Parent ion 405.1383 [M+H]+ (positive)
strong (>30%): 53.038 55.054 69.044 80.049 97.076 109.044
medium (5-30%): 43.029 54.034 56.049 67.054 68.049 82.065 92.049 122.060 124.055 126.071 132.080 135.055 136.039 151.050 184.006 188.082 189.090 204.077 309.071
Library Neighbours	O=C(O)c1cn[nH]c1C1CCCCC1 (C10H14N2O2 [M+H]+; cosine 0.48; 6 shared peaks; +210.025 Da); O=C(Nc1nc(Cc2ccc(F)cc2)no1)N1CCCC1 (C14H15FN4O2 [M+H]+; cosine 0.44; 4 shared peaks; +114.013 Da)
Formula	C19H21FN4O3S
Precursor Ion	C19H22FN4O3S+
Fragments	109.044 C7H6F+, 97.076 C5H9N2+, 69.044 C3H5N2+, 55.054 C4H7+, 53.038 C4H5+
Name	5-(5-CYCLOBUTYL-1,3,4-OXADIAZOL-2-YL)-N-[(2-FLUOROPHENYL)METHYL]-2,4-DIMETHYL-1H-PYRROLE-3-SULFONAMIDE
Smiles	Cc1[nH]c(-c2nnc(C3CCC3)o2)c(C)c1S(=O)(=O)NCc1ccccc1F
Instrument	Orbitrap ID-X
Collision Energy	NCE 60
